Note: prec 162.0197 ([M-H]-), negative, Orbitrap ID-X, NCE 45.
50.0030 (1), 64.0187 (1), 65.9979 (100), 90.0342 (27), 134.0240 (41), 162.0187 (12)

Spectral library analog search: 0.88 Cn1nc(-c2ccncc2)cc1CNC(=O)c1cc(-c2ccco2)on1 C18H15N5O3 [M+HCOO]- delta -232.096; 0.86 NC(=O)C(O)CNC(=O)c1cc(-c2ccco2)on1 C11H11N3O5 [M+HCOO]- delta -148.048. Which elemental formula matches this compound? C8H5NO3. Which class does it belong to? Indoles and derivatives. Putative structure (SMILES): O=C1Nc2cc(O)ccc2C1=O.
